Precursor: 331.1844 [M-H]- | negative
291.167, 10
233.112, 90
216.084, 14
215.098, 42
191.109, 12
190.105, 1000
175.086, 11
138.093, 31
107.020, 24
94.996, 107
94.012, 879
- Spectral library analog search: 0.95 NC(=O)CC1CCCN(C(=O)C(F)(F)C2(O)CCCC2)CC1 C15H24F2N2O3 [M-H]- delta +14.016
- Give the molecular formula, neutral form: C16H26F2N2O3
- Top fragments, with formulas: 233.112 C10H15F2N2O2-, 190.105 C9H14F2NO-, 138.093 C8H12NO-, 94.012 C2H2F2NO-
- Structure, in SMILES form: NC(=O)CC1CCCN(C(=O)C(F)(F)C2(O)CCCCC2)CC1
- MS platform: Bruker timsTOF Pro 2
- Which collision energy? 40 eV
- Collision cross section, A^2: 170.6
